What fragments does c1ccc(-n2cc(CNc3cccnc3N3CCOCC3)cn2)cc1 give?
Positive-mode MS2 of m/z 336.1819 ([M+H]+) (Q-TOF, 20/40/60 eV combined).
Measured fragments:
strong (>30%): 157.0774 [C10H9N2+]
medium (5-30%): 128.0508 [C9H6N+] 130.0662 [C9H8N+]
weak (<5%): 77.0398 [C6H5+] 103.0553 104.0508 [C7H6N+] 117.0583 [C8H7N+] 142.0534 [C9H6N2+] 156.0692 [C10H8N2+] 336.1831 [C19H22N5O+]
Ion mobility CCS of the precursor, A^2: 188.7
